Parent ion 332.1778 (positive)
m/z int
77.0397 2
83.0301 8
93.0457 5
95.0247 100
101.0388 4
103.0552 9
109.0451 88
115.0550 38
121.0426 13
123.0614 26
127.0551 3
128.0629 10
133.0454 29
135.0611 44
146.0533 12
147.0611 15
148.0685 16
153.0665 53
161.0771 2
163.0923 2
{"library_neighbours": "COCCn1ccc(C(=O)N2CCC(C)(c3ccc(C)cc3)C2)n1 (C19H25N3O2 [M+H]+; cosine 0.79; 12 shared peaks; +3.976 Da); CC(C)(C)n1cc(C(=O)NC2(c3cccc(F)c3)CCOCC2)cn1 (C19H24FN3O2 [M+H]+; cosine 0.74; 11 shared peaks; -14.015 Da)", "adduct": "[M+H]+", "neutral_mass": "331.1696", "candidate_formulas": "C18H22FN3O2 (+2.8 ppm), C10H27ClFN7S (-4.8 ppm), C13H20F3N7 (-8.2 ppm), C13H25N5O3S (+8.2 ppm); 37 CHNOPSFCl formulas within 10 ppm", "formula": "C18H22FN3O2", "precursor_ion": "C18H23FN3O2+", "fragments": "153.0665 C7H9N2O2+; 135.0611 C9H8F+; 109.0451 C7H6F+", "diagnostic_ions": "109.0451 = fluorobenzyl", "smiles": "COCCn1ccc(C(=O)N2CC(C)CC2c2ccccc2F)n1", "name": "3-[2-(2-fluorophenyl)-4-methylpyrrolidine-1-carbonyl]-1-(2-methoxyethyl)-1H-pyrazole", "instrument": "Bruker timsTOF Pro 2", "collision_energy": "60 eV", "ccs": "177.4"}
